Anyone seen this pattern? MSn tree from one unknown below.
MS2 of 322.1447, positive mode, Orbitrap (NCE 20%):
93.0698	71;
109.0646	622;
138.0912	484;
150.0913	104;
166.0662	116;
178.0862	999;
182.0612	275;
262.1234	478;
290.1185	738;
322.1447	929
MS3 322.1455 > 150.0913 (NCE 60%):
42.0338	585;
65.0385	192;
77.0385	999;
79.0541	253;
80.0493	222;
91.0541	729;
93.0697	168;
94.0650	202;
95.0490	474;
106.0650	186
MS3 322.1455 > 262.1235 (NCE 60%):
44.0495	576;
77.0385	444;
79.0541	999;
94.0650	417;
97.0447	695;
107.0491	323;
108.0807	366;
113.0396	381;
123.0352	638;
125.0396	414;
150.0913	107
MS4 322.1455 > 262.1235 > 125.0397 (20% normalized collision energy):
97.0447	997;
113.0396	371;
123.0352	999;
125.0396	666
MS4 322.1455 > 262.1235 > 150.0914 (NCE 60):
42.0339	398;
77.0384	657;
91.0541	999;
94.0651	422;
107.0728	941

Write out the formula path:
C17H21FNO4+ -(C8H9FO3)-> C9H12NO+
C17H21FNO4+ -(C2H4O2)-> C15H17FNO2+ -(C8H11NO)-> C7H6FO+
C17H21FNO4+ -(C2H4O2)-> C15H17FNO2+ -(C6H5FO)-> C9H12NO+
Adduct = [M+H]+
Formula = C17H20FNO4
Smiles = COC(=O)C1CC12CCN(C(=O)COc1ccc(F)cc1)CC2
